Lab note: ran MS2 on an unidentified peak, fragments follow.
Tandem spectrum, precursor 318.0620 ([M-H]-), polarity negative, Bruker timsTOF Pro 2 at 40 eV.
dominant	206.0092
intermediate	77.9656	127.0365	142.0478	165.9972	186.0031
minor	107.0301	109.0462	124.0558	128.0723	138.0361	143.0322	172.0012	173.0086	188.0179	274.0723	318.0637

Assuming [M-H]-, subtracting the adduct gives 318.0620 + 1.0073 = 319.0693 Da for the neutral.
Q: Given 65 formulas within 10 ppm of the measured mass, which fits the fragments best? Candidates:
C13H15F2NO4S +0.9 ppm, 100%
C7H16F2N5O3PS +4.1 ppm, 97%
C16H14FNO3S +4.5 ppm, 94%
C13H15F2NO4S was retained as the molecular formula: +0.9 ppm, RDBE 6, best fragment agreement.
The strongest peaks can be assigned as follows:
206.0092 C7H6F2NO2S-, loss of C6H8O2
186.0031 C7H5FNO2S-, loss of C6H9FO2
165.9972 C7H4NO2S-, loss of C6H10F2O2
127.0365 C7H5F2-, loss of C6H9NO4S
109.0462 C7H6F-, loss of C6H8FNO4S
107.0301 C7H4F-, loss of C6H10FNO4S
77.9656 NO2S-, loss of C13H14F2O2
Formula C13H15F2NO4S - structure S(=O)(=O)(NC1CCC(C(=O)O)C1)c1ccc(C)c(F)c1F.
